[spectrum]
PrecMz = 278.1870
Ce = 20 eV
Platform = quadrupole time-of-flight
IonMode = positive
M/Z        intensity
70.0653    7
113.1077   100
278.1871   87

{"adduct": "[M+H]+", "neutral_mass": "277.1790", "formula": "C15H23N3O2", "groups": "amide, tertiary amine, benzene ring, piperazine", "smiles": "CCOc1ccc(NC(=O)CN2CCN(C)CC2)cc1"}
